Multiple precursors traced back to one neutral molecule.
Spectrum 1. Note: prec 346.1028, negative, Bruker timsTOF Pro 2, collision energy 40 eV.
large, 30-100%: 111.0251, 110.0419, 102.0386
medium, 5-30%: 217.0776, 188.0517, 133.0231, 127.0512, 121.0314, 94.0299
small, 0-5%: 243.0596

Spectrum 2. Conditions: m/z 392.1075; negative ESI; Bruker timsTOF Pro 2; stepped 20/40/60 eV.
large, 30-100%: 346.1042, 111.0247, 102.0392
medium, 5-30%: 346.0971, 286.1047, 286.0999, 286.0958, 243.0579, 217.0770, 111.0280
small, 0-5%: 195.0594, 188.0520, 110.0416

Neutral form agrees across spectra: 347.1101 from 346.1028 as [M-H]-; 347.1093 from 392.1075 as [M+HCOO]-.
1. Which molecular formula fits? C17H18FN3O2S
2. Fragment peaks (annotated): from the [M-H]- precursor, 188.0517 C11H7FNO-; 111.0251 C6H4FO-; 102.0386 C4H8NS-; 94.0299 C5H4NO-
3. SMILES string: O=C(NCc1cccnc1Oc1cccc(F)c1)N1CCSCC1
